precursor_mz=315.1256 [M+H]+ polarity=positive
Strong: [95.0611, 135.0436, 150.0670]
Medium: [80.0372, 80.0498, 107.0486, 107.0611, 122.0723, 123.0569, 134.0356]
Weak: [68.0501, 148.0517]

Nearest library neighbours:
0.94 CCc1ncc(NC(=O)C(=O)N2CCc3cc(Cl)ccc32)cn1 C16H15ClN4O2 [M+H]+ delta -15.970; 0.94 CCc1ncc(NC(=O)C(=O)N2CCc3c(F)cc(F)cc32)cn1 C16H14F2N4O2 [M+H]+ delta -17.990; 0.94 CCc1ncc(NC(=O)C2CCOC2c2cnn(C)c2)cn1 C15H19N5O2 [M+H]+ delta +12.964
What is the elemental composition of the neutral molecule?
C16H15FN4O2
Note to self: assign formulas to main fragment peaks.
80.0372 C4H4N2+
2D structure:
O=C(C(=O)Nc1cnc(CC)nc1)N1CCc2cccc(F)c21
Instrument:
Bruker timsTOF Pro 2
Energy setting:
60 eV
CCS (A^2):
177.6
